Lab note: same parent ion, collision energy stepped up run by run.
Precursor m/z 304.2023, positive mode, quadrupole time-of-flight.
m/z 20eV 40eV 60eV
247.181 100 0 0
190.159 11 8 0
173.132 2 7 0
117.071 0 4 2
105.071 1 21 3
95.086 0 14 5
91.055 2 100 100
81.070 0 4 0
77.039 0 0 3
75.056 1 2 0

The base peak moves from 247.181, C15H23N2O+, at the lowest energy to 91.055, C7H7+, at the highest.
1. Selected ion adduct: [M+H]+
2. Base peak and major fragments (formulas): 247.181 C15H23N2O+, 190.159 C13H20N+, 105.071 C8H9+, 95.086 C7H11+, 91.055 C7H7+
3. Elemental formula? C17H25N3O2
4. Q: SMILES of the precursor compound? CNC(=O)NCC(=O)NCC1(Cc2ccccc2)CCCC1
